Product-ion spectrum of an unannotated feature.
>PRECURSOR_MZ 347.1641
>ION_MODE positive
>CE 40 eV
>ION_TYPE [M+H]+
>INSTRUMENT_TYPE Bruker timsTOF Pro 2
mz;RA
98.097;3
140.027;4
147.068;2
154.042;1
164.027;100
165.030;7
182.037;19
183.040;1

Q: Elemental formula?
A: C18H23ClN4O
Q: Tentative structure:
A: CCNc1ccc(Cl)cc1C(=O)N1CCC(Cn2cccn2)CC1
Q: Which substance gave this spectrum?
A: 4-chloro-N-ethyl-2-{4-[(1H-pyrazol-1-yl)methyl]piperidine-1-carbonyl}aniline
